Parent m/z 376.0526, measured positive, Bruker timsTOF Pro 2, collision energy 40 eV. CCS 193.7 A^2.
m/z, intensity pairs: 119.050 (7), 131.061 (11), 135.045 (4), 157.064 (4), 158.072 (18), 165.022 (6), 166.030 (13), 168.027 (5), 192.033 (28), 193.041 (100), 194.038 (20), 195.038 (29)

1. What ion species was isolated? [M+H]+
2. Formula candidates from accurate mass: C10H14FNO13 (+1.1 ppm), C17H14ClN3O3S (+2.4 ppm), C9H19Cl2N7OS2 (-4.4 ppm), C22H14ClNOS (-8.4 ppm); 162 CHNOPSFCl formulas within 10 ppm
3. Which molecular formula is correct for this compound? C17H14ClN3O3S
4. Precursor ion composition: C17H15ClN3O3S+
5. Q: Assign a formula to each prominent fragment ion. 194.038 C8H8N3OS+; 192.033 C9H7ClN3+; 158.072 C9H8N3+
6. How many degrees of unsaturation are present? 12
7. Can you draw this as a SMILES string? O=S(=O)(Nc1ccc(Cl)cc1-n1cccn1)c1ccc2c(c1)CCO2
8. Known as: N-[4-chloro-2-(1H-pyrazol-1-yl)phenyl]-2,3-dihydro-1-benzofuran-5-sulfonamide
